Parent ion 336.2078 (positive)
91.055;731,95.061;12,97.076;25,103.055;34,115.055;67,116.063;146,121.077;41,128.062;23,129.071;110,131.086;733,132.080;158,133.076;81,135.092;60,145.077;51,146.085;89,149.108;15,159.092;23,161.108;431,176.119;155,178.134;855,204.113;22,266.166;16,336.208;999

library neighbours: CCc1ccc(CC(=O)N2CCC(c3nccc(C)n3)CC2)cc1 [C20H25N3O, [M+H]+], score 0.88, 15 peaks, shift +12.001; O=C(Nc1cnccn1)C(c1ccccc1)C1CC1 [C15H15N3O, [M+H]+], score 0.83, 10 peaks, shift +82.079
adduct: [M+H]+
candidate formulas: C21H25N3O (+2.3 ppm), C11H26FN9S (-3.2 ppm), C17H31ClFNO2 (-6.6 ppm); 19 CHNOPSFCl formulas within 10 ppm
formula: C21H25N3O
fragments: 178.134 C10H16N3+; 131.086 C10H11+; 91.055 C7H7+
diagnostic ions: 91.055 = benzyl/tropylium
smiles: C=CCC(C(=O)N1CCC(c2nccc(C)n2)CC1)c1ccccc1
instrument: Bruker timsTOF Pro 2
collision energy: 20/40/60 eV combined
ccs: 181.9
